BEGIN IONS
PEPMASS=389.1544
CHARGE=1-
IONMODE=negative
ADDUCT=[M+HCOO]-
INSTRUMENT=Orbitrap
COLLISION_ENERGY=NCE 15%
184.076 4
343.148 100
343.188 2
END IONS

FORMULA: C19H24N2O2S
SMILES: CC(C)OCCCNC(=S)Nc1ccc(Oc2ccccc2)cc1
NAME: 1-(4-phenoxyphenyl)-3-[3-(propan-2-yloxy)propyl]thiourea
